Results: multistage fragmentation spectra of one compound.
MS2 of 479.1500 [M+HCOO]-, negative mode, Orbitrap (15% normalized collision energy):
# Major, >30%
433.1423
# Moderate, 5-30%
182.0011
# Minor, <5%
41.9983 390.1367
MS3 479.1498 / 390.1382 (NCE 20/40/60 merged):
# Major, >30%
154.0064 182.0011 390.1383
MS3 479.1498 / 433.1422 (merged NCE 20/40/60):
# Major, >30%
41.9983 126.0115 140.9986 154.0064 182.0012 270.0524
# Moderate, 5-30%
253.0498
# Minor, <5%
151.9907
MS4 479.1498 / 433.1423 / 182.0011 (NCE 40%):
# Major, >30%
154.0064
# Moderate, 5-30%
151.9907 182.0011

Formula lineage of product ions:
C22H25ClFN4O5-, minus C2H3NO3 gives C20H22ClFN3O2-
C22H25ClFN4O5-, minus CH2O2 gives C21H23ClFN4O3-, minus C13H18FN3O gives C8H5ClNO2-
Empirical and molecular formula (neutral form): C21H24ClFN4O3. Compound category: Benzenoids > Benzene and substituted derivatives > N-phenylureas. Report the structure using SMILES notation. CC1CN(Cc2ccc(F)cc2)CCN1C(=O)COc1ccc(Cl)cc1NC(N)=O.
